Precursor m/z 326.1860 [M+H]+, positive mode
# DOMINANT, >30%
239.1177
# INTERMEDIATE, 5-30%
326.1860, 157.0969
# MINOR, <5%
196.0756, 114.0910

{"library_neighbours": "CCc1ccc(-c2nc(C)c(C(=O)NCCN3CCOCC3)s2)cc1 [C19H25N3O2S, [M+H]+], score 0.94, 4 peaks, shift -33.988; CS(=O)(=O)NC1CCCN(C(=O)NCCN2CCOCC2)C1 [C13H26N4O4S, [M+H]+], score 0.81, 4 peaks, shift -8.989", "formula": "C19H23N3O2", "fragments": "239.1177 C15H15N2O+; 157.0969 C7H13N2O2+", "groups": "tertiary amine; urea; benzene ring; morpholine", "smiles": "O=C(NCCN1CCOCC1)N(c1ccccc1)c1ccccc1", "name": "3-(2-morpholinoethyl)-1,1-diphenylurea", "instrument": "Orbitrap ID-X", "collision_energy": "30% (normalized)"}
